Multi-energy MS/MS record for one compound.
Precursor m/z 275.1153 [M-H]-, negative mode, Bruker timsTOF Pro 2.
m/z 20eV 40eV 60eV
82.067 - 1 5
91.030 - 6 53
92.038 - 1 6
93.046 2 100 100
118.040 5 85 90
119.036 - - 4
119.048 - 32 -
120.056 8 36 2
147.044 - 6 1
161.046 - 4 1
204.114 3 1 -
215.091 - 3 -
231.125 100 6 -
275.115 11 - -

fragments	231.125 C12H15N4O-, 120.056 C6H6N3-, 118.040 C6H4N3-
formula	C13H16N4O3
smiles	CC(C)CC(NC(=O)c1cnc2cccnn12)C(=O)O
